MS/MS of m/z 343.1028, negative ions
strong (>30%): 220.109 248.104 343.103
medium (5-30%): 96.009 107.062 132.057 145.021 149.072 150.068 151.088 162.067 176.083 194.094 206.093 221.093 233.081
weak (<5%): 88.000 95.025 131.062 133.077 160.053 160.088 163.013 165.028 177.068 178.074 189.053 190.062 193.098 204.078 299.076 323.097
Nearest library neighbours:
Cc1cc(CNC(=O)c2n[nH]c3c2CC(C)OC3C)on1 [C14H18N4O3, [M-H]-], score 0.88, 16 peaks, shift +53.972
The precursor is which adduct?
[M-H]-
Monoisotopic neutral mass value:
344.1096
Molecular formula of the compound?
C14H15F3N4O3
Which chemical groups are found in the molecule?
amide; pyrazole; trifluoromethyl
Resolved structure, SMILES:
CC1Cc2c(C(=O)NCc3cc(C(F)(F)F)no3)n[nH]c2C(C)O1
Which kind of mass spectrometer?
Bruker timsTOF Pro 2
CE:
stepped 20/40/60 eV
CCS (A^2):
179.0
